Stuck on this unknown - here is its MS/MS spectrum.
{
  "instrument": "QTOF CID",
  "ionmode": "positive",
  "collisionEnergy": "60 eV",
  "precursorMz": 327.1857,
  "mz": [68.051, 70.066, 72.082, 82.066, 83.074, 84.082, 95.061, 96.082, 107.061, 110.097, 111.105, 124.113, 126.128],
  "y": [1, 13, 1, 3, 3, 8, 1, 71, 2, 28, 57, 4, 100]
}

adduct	[M+H]+
formula	C15H26N4O2S
smiles	CN(C(C)(C)CN1CCCC1)S(=O)(=O)c1cnc2n1CCC2
